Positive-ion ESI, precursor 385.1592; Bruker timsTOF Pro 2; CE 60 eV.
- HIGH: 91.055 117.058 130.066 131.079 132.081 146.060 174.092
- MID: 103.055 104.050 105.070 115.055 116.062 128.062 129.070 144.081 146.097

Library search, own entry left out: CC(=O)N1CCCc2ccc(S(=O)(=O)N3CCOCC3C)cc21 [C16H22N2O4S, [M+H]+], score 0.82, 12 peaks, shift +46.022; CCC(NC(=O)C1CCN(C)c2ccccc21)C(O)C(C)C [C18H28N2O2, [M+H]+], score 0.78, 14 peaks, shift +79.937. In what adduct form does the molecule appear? [M+H]+. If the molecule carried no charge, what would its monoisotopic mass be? 384.1508. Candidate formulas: C12H24F4N2O7 (-0.1 ppm), C21H21F5O (+1.7 ppm), C21H24N2O3S (+3.0 ppm), C16H30FO5PS (-4.3 ppm), C17H28Cl2F2N2O (-7.2 ppm); 109 CHNOPSFCl formulas within 10 ppm. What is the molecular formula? C21H24N2O3S. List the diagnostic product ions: 91.055 = benzyl/tropylium. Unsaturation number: 11. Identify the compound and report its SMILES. CC(=O)N1CCCc2ccc(S(=O)(=O)N3Cc4ccccc4CC3C)cc21.
